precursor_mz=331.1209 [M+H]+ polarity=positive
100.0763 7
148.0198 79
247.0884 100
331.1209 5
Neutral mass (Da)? 330.1128
Formula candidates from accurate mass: C8H17ClF2N8O2 (+1.6 ppm), C16H15FN4O3 (+2.4 ppm), C9H23N4O5PS (+2.9 ppm), C17H24Cl2O2 (-5.2 ppm), C11H18N6O4S (+7.9 ppm); 67 CHNOPSFCl formulas within 10 ppm
Which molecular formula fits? C16H15FN4O3
Q: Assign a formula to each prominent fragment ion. 247.0884 C13H12FN2O2+, 148.0198 C8H3FNO+, 100.0763 C5H10NO+
Characteristic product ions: 100.0763 = methylene-morpholinium
Compound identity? 2-fluoro-5-[(2R,3S)-2-methyl-3-(3-methyl-1,2,4-oxadiazol-5-yl)morpholine-4-carbonyl]benzonitrile
Output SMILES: Cc1noc(C2C(C)OCCN2C(=O)c2ccc(F)c(C#N)c2)n1
Instrument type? Bruker timsTOF Pro 2
CE: 20 eV
Collision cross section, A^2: 179.3
